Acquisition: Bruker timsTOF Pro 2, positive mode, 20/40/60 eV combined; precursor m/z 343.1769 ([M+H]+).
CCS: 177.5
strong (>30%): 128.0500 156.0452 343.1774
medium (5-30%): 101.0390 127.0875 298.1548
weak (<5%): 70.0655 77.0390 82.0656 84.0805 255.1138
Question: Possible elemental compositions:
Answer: C18H22N4O3 (+1.3 ppm), C16H19FN8 (-6.0 ppm), C13H28F2N4S2 (-8.0 ppm), C16H29F3S2 (+9.8 ppm); 49 CHNOPSFCl formulas within 10 ppm
Question: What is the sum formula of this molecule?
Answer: C18H22N4O3
Question: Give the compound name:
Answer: 2-({[4-(isoquinoline-4-carbonyl)morpholin-2-yl]methyl}(methyl)amino)acetamide
Question: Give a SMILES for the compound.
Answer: CN(CC(N)=O)CC1CN(C(=O)c2cncc3ccccc23)CCO1
